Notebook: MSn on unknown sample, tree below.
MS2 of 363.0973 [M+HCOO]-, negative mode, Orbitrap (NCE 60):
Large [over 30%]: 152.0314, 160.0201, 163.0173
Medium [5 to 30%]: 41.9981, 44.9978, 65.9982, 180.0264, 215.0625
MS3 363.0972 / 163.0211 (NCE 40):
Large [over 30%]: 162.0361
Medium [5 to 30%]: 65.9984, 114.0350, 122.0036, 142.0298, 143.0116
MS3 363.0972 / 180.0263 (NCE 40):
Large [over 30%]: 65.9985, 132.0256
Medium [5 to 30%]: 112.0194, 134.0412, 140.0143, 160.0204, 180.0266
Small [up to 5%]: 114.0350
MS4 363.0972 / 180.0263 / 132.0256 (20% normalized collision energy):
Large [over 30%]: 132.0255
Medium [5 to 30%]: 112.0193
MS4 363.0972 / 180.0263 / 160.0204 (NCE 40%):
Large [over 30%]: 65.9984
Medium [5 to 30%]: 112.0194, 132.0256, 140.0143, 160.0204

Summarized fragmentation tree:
C15H15F4N2O4-, minus C6H11F2NO3 gives C9H4F2NO-, minus CHFO gives C8H3FN-
C15H15F4N2O4-, minus C6H11F2NO3 gives C9H4F2NO-, minus FH gives C9H3FNO-
Q: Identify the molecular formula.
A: C14H14F4N2O2
Q: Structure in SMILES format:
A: O=C1CCCC(C(=O)NCc2ccc(F)cc2C(F)(F)F)N1
